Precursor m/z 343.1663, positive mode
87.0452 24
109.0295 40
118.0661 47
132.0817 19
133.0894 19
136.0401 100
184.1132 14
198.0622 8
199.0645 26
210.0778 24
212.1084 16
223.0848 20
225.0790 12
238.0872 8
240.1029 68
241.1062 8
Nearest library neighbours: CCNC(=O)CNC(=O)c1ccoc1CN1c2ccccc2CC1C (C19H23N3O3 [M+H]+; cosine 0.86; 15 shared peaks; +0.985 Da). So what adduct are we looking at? [M+H]+. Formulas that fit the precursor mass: C17H27FN2S2 (-2.8 ppm), C19H22N2O4 (+3.1 ppm), C11H26N4O6S (+5.0 ppm); 55 CHNOPSFCl formulas within 10 ppm. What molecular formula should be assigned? C19H22N2O4. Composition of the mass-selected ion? C19H23N2O4+. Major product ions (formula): 240.1029 C15H14NO2+; 136.0401 C7H6NO2+; 118.0661 C8H8N+. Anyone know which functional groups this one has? ester; amide; methoxy; aniline nitrogen; benzene ring; furan. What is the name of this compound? methyl 3-({2-[(2-methyl-2,3-dihydro-1H-indol-1-yl)methyl]furan-3-yl}formamido)propanoate. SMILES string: COC(=O)CCNC(=O)c1ccoc1CN1c2ccccc2CC1C. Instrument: Bruker timsTOF Pro 2. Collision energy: 40 eV. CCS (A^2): 182.1.
